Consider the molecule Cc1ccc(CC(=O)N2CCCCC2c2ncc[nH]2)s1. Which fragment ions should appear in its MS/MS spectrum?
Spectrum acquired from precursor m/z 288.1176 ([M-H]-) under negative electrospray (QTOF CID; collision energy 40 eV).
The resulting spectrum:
[106.0534, 7]
[137.0057, 3]
[148.0879, 6]
[150.1034, 100]
Ion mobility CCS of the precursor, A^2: 172.2
